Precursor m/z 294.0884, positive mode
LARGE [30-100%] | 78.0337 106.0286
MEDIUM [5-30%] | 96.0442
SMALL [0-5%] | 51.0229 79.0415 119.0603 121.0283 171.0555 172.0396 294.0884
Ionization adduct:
[M+H]+
Which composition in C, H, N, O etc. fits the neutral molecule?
C16H11N3O3
Anyone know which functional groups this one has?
amide, benzene ring, pyridine
Q: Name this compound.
STAT5 Inhibitor
Q: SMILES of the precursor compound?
O=C(NN=Cc1coc2ccccc2c1=O)c1cccnc1
Which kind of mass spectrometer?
Orbitrap ID-X
Energy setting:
merged NCE 20/30/60
